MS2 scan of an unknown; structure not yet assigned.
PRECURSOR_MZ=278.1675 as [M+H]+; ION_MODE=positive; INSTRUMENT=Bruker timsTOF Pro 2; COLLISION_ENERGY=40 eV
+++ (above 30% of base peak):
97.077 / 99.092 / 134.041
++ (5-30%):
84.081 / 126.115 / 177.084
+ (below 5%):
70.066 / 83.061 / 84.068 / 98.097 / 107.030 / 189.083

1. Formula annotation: C15H20FN3O
2. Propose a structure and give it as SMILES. CC(O)CN1CCN(Cc2ccc(F)cc2C#N)CC1
